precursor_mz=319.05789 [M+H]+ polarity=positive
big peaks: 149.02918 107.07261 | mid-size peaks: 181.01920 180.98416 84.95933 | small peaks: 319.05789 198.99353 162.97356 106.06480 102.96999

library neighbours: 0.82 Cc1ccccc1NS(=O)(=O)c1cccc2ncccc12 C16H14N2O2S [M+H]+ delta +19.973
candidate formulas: C11H15Cl2F3N2O (-2.3 ppm), C9H13F3N2O5S (+2.8 ppm), C15H14N2O2S2 (+3.0 ppm); 46 CHNOPSFCl formulas within 5 ppm
formula: C15H14N2O2S2
precursor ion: C15H15N2O2S2+
fragments: 149.02918 C8H7NS+, 107.07261 C7H9N+, 106.06480 C7H8N+
smiles: Cc1nc2ccc(S(=O)(=O)Nc3ccccc3C)cc2s1
instrument: Orbitrap ID-X
collision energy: 45% (normalized)
